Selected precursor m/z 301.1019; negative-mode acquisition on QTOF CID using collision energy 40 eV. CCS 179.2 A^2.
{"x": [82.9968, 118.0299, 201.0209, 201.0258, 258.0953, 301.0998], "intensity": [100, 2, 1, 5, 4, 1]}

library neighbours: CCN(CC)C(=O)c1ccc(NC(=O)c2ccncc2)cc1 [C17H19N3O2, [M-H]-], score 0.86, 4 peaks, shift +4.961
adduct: [M-H]-
neutral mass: 302.1089
candidate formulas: C16H18N2O2S (+0.9 ppm), C12H21ClF2O4 (-1.5 ppm), C15H20ClFO3 (+2.2 ppm); 49 CHNOPSFCl formulas within 10 ppm
formula: C16H18N2O2S
precursor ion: C16H17N2O2S-
smiles: CCN(CC)C(=O)c1ccc(NC(=O)c2ccsc2)cc1
